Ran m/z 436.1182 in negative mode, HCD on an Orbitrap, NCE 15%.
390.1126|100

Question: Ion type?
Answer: [M+HCOO]-
Question: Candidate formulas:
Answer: C18H21N3O5S (-0.5 ppm), C12H20F3N3O8 (-0.6 ppm), C21H26ClNS2 (+1.2 ppm), C18H24ClF2NO2S (+4.0 ppm), C15H19F6NO4 (-4.7 ppm); 68 CHNOPSFCl formulas within 5 ppm
Question: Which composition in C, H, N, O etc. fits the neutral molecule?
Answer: C18H21N3O5S
Question: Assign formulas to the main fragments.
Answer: 390.1126 C18H20N3O5S-
Question: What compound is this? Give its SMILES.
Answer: Cn1cc(S(=O)(=O)N2CCCCC2)cc1C(=O)Nc1ccc2c(c1)OCO2
